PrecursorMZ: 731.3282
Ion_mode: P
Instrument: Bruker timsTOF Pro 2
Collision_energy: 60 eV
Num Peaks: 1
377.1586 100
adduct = [2M+Na]+
formula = C19H22N4O3
fragments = 377.1586 C19H22N4NaO3+
